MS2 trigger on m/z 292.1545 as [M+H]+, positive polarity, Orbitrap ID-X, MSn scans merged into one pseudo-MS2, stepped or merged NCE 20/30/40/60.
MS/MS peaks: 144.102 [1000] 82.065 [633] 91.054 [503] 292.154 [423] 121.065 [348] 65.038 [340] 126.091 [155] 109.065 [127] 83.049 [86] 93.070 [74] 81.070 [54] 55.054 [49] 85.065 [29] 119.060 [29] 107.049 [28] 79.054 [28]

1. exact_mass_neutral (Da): 291.1471
2. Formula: C16H21NO4
3. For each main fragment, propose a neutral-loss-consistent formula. 144.102 C7H14NO2+, 126.091 C7H12NO+, 121.065 C8H9O+, 109.065 C7H9O+, 91.054 C7H7+, 83.049 C5H7O+, 82.065 C5H8N+, 65.038 C5H5+
4. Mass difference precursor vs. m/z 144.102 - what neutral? C9H8O2
5. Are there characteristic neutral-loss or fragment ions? 91.054 = benzyl/tropylium
6. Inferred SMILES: c1ccc(CC(=O)N2CCC(CC(=O)O)CC2)c(OC)c1
